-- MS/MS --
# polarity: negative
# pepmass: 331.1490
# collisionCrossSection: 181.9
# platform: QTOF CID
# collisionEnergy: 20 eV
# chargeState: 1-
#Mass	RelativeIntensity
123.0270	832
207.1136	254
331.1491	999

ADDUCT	[M-H]-
CANDIDATE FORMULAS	C18H24N2O2S (+1.3 ppm), C20H25ClO2 (+5.9 ppm), C10H21ClN10O (-7.7 ppm), C14H20N8S (+9.4 ppm); 52 CHNOPSFCl formulas within 10 ppm
FORMULA	C18H24N2O2S
PRECURSOR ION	C18H23N2O2S-
GROUPS	amide, lactam, thioether, benzene ring
SMILES	Cc1ccc(SC2(C(=O)NC3CCC(=O)NC3)CCCC2)cc1
